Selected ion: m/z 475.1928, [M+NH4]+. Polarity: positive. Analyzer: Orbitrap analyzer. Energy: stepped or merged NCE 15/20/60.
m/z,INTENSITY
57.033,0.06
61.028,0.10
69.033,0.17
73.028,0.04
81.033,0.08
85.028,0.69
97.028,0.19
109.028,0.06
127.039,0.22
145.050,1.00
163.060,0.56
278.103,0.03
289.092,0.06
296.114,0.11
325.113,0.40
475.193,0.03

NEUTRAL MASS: 457.1584
PRECURSOR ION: C20H31N2O11+
FRAGMENTS: 325.113 C12H21O10+; 296.114 C14H18NO6+; 163.060 C6H11O5+; 145.050 C6H9O4+; 127.039 C6H7O3+; 97.028 C5H5O2+; 85.028 C4H5O2+; 69.033 C4H5O+
FORMULA: C20H27NO11
SMILES: N#CC(OC1OC(COC2OC(CO)C(O)C(O)C2O)C(O)C(O)C1O)c1ccccc1
MAIN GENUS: Prunus
